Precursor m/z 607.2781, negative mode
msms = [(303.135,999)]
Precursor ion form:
[2M-H]-
Exact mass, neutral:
304.1423
Elemental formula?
C16H20N2O4
Assigned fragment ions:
303.135 C16H19N2O4-
Which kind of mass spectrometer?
Bruker timsTOF Pro 2
Collision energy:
20 eV
Collision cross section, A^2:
247.5
